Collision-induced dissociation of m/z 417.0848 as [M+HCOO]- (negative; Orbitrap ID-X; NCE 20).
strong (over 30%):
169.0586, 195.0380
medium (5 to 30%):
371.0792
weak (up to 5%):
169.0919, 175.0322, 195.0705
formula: C15H15F3N4O2S
precursor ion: C16H16F3N4O4S-
fragments: 371.0792 C15H14F3N4O2S-
neutral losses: CH2O2 (formic acid from the adduct) to 371.0792
smiles: CC(NC(=O)Nc1csnc1-c1ccccc1)C(=O)NCC(F)(F)F
